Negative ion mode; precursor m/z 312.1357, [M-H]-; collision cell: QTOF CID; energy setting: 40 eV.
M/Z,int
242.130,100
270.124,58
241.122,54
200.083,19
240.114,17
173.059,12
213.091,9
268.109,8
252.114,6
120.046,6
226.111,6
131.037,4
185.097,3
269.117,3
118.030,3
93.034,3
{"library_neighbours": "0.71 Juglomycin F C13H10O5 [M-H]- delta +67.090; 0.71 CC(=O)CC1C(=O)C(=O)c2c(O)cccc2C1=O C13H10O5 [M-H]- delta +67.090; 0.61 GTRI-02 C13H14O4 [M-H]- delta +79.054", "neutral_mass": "313.1426", "formula": "C17H19N3O3", "fragments": "270.124 C15H16N3O2-; 242.130 C14H16N3O-; 200.083 C11H10N3O-", "groups": "amide; benzene ring; pyrazole", "smiles": "c12cc(-c3c(C4CCCC4)n[nH]c3NC(C)=O)ccc1OCO2"}
